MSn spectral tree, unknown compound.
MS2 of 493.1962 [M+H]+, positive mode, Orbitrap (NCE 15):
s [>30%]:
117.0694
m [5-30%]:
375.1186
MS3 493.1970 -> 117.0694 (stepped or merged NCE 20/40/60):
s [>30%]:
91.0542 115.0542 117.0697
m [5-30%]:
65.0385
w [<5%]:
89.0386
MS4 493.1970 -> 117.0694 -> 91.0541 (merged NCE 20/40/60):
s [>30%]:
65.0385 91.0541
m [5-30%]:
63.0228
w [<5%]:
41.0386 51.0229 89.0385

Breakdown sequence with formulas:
C27H29N2O7+ -(C18H20N2O7)-> C9H9+ -(C2H2)-> C7H7+
FORMULA: C27H28N2O7
CLASS: Pyridines and derivatives / Hydropyridines
SMILES: COCCOC(=O)C1=C(C)NC(C)=C(C(=O)OCC=Cc2ccccc2)C1c1cccc([N+](=O)[O-])c1
NAME: cilnidipine
